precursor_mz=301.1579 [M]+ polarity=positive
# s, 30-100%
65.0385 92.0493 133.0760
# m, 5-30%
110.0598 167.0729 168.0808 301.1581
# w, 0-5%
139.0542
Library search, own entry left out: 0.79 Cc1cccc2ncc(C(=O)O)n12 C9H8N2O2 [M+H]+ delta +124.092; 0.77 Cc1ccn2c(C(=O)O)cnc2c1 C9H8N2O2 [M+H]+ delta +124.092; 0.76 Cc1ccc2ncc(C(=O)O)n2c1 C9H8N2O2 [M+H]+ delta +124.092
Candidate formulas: C9H24FN5O3S (+0.2 ppm), C20H19N3 (+1.8 ppm), C17H20FN3O (-2.0 ppm), C12H20F5N3 (+2.4 ppm), C10H17F2N9 (+3.2 ppm); 9 CHNOPSFCl formulas within 5 ppm
What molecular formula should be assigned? C20H19N3
Can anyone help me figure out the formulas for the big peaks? 168.0808 C12H10N+; 167.0729 C12H9N+; 133.0760 C8H9N2+; 92.0493 C6H6N+
Putative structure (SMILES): C(C)(=NN(c1ccccc1)c1ccccc1)c1ccc(N)cc1
Instrument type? Orbitrap ID-X, MSn scans merged into one pseudo-MS2
CE: stepped or merged NCE 20/30/40/60
